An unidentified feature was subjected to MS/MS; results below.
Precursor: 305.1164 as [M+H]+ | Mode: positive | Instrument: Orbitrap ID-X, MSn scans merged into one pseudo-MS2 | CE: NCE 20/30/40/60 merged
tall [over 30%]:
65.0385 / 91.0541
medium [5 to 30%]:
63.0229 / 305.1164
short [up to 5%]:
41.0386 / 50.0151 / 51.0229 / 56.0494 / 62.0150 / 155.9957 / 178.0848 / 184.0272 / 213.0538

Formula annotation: C15H17ClN4O
Identify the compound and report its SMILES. O=c1[nH]ncc(N2CCN(Cc3ccccc3)CC2)c1Cl
